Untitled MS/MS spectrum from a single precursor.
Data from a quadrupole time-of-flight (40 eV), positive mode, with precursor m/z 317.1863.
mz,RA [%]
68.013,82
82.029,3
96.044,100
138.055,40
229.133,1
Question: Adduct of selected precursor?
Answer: [M+H]+
Question: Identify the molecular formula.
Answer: C18H24N2O3
Question: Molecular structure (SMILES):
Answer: CCc1noc(C)c1C(=O)Nc1cc(C(C)(C)C)ccc1OC
Question: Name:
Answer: N-(5-tert-butyl-2-methoxyphenyl)-3-ethyl-5-methyl-1,2-oxazole-4-carboxamide
